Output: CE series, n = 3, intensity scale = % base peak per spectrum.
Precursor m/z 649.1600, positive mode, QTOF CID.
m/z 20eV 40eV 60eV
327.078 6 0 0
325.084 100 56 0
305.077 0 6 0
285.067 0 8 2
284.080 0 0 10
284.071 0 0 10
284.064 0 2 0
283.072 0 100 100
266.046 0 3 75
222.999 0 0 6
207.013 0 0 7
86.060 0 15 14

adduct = [2M+H]+
fragments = 266.046 C10H11F3NO2S+; 86.060 C4H8NO+
formula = C12H15F3N2O3S
smiles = CC(=O)NCCNS(=O)(=O)c1ccc(C)c(C(F)(F)F)c1
name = N-{2-[4-methyl-3-(trifluoromethyl)benzenesulfonamido]ethyl}acetamide
